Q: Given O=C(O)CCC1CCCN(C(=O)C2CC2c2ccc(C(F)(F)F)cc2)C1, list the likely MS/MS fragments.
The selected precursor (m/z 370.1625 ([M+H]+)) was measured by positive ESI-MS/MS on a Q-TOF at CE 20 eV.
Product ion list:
(140.108 62) (C8H14NO+)|(158.118 12) (C8H16NO2+)|(193.046 4) (C11H7F2O+)|(213.053 77) (C11H8F3O+)|(352.153 16) (C19H21F3NO2+)|(370.163 100) (C19H23F3NO3+)
